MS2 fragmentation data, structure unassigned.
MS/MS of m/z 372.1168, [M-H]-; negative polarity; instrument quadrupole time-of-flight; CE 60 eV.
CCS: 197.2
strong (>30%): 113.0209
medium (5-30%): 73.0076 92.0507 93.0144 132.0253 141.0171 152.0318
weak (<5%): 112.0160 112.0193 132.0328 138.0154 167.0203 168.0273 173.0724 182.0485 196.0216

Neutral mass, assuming [M-H]-: 372.1168 + 1.0073 = 373.1241 Da.
10 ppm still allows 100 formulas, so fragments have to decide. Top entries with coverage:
C19H17F2N3O3 +0.7 ppm, 100%
C12H17F2N9OS -1.1 ppm, 100%
C17H19F4N3S +1.3 ppm, 100%
C16H18F3N3O4 -2.3 ppm, 100%
Explained-intensity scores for C19H17F2N3O3 and C17H19F4N3S are indistinguishable; the molecular formula is C19H17F2N3O3 (+0.7 ppm, RDBE 12).
Subformula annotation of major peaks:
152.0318 C8H4F2N-, loss of C11H12N2O3
132.0253 C8H3FN-, loss of C11H13FN2O3
113.0209 C6H3F2-, loss of C13H13N3O3
93.0144 C6H2F-, loss of C13H14FN3O3
92.0507 C6H6N-, loss of C13H10F2N2O3
Record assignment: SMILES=O=C(CNC(=O)c1ccc(F)c(F)c1)NC1CCN(c2ccccc2)C1=O; formula=C19H17F2N3O3
The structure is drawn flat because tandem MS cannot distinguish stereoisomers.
